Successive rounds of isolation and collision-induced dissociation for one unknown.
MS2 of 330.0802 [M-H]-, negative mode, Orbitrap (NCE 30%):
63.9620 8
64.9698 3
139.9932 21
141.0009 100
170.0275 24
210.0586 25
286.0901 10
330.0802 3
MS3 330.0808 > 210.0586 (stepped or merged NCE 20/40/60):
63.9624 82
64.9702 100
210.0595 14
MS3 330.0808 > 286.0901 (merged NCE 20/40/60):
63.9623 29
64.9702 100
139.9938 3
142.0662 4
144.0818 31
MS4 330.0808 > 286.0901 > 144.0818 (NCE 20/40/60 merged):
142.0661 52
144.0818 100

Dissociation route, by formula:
C17H16NO4S- -(C7H4O2)-> C10H12NO2S-
C17H16NO4S- -(CO2)-> C16H16NO2S- -(C6H6O2S)-> C10H10N-
- Candidate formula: C17H17NO4S
- Which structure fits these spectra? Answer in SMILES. CN(C1CCc2ccccc21)S(=O)(=O)c1ccc(C(=O)O)cc1
